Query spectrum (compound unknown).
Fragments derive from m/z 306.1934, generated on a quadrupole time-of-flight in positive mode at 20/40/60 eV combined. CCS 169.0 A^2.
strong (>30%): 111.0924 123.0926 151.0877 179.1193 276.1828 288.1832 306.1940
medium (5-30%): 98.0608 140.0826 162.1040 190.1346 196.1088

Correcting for [M+H]+, the parent compound comes out at 306.1934 - 1.0073 = 305.1861 Da.
10 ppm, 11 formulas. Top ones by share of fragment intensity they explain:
C12H24FN5O3 -0.6 ppm, 66%
C13H28N3O3P -2.3 ppm, 56%
C15H23N5O2 +3.1 ppm, 100%
C10H24ClN9 +5.9 ppm, 58%
We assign C15H23N5O2, which fits the MS/MS peaks best (+3.1 ppm; RDBE = 7).
Sub-formulas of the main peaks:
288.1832 C15H22N5O+, loss of water (H2O)
276.1828 C14H22N5O+, loss of formaldehyde (CH2O)
196.1088 C9H14N3O2+, loss of C6H10N2
179.1193 C10H15N2O+, loss of C5H9N3O
151.0877 C8H11N2O+, loss of C7H13N3O
140.0826 C6H10N3O+, loss of C9H14N2O
123.0926 C7H11N2+, loss of C8H13N3O2
111.0924 C6H11N2+, loss of C9H13N3O2
98.0608 C5H8NO+, loss of C10H16N4O
Substructure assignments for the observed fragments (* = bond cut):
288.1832 *CCC(NCc1noc(CC)n1)C(*)c1c(C)nn(C)c1C
276.1828 *CC(NCc1noc(CC)n1)C(*)c1c(C)nn(C)c1C
196.1088 *C1OCCC1NCc1noc(CC)n1
179.1193 *C1CCOC1c1c(C)nn(C)c1C
The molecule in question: (2R,3S)-N-[(5-ethyl-1,2,4-oxadiazol-3-yl)methyl]-2-(1,3,5-trimethyl-1H-pyrazol-4-yl)oxolan-3-amine (C15H23N5O2), SMILES Cc1nn(C)c(C)c1C1OCCC1NCc1noc(CC)n1.
